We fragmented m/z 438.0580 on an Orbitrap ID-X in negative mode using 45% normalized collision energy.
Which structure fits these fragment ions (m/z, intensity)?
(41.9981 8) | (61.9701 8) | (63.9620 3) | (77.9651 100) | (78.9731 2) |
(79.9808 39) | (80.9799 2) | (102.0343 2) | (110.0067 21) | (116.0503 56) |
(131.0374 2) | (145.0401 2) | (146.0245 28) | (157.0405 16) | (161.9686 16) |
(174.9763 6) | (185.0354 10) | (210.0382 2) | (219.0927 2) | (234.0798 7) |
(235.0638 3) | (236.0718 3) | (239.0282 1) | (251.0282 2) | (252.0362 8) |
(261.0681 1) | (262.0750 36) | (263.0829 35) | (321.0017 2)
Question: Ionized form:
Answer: [M-H]-
Question: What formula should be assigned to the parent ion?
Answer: C21H16N3O4S2-
Question: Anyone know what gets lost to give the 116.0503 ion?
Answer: C13H10N2O4S2
Question: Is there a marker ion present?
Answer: 41.9981 = cyanate
Question: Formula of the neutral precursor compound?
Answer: C21H17N3O4S2
Question: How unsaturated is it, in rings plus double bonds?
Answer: 15
Question: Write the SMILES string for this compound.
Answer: NS(=O)(=O)c1ccc(CNC(=O)c2ccccc2-c2ncc(-c3ccccc3)o2)s1
